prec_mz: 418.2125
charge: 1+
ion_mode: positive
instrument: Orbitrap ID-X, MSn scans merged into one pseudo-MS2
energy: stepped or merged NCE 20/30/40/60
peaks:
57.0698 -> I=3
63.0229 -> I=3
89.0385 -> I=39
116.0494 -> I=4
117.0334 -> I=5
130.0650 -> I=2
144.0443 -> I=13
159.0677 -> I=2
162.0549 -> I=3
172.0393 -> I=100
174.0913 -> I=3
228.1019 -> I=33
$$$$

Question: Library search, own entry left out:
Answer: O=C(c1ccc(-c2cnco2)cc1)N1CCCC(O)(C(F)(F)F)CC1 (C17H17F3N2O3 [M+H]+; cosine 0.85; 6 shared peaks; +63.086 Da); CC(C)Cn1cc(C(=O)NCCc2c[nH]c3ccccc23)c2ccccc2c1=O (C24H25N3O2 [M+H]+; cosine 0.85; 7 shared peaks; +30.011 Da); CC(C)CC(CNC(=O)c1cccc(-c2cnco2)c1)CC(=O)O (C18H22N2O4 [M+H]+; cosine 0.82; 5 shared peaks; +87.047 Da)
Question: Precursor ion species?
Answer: [M+H]+
Question: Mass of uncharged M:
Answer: 417.2052
Question: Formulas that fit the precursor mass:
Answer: C25H27N3O3 (0.0 ppm), C15H36N3O6PS (-2.4 ppm), C16H33ClFN3O6 (+2.5 ppm); 50 CHNOPSFCl formulas within 5 ppm
Question: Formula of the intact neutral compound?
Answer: C25H27N3O3
Question: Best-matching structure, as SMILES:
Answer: COc1ccc2[nH]cc(CCNC(=O)c3cn(CC(C)C)c(=O)c4ccccc34)c2c1
